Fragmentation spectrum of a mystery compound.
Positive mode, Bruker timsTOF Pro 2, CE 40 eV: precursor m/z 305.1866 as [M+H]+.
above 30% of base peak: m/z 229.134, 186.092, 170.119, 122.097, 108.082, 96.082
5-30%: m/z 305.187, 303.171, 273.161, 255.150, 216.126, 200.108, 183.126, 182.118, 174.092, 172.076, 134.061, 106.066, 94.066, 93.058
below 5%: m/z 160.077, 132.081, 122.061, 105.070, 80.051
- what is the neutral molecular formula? C17H24N2O3
- Canonical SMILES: COCC(O)CN1CCC(c2nc3cccc(C)c3o2)CC1
